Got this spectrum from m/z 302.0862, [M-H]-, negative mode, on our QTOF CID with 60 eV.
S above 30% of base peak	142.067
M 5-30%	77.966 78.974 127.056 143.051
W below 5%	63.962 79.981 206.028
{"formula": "C16H17NO3S", "smiles": "O=S(=O)(NC1C=CC(CO)C1)c1cccc2ccccc12"}
